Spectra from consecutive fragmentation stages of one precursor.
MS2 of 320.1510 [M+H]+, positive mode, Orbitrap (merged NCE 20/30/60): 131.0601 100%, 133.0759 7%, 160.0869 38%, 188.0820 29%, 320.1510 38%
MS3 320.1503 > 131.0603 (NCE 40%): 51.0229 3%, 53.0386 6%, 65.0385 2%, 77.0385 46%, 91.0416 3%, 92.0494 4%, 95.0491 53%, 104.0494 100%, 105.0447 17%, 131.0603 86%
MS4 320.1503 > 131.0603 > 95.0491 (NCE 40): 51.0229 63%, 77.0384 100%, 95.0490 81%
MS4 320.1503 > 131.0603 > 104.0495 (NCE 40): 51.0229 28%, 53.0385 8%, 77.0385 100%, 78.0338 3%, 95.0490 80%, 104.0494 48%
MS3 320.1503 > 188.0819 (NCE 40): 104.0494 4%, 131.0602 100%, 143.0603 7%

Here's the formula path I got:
C18H18N5O+ -(C10H11N3O)-> C8H7N2+ -(CHN)-> C7H6N+
C18H18N5O+ -(C8H8N2)-> C10H10N3O+
Formula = C18H17N5O
Smiles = Cc1nc2ccccc2n1Cc1nc2ccccc2n1CC(N)=O
